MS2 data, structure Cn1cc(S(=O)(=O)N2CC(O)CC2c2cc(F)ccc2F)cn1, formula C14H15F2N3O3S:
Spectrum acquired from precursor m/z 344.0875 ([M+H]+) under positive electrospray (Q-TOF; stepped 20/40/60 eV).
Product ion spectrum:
344.088	100	C14H16F2N3O3S+
145.007	70	C4H5N2O2S+
180.062	11	C10H8F2N+
82.053	10	C4H6N2+
204.044	10
83.061	8	C4H7N2+
81.045	7
147.023	6
97.040	6
182.077	6	C10H10F2N+
181.069	6
326.078	5	C14H14F2N3O2S+
198.073	5	C10H10F2NO+
133.045	5	C9H6F+
165.051	4	C10H7F2+
244.025	3	C10H8F2NO2S+
117.996	3	C3H4NO2S+
160.056	3	C10H7FN+
127.036	3	C7H5F2+
141.052	3	C8H7F2+
